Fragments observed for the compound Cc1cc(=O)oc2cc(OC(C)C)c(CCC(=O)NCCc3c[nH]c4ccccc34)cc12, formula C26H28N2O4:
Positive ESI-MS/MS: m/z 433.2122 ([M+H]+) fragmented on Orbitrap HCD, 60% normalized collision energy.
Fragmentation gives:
> 30 %: 144.081 [C10H10N+] | 5–30 %: 231.065 [C13H11O4+] 189.055 [C11H9O3+] 203.070 [C12H11O3+] | ≤ 5 %: 161.060 [C10H9O2+] 117.070 [C9H9+] 143.073 [C10H9N+]
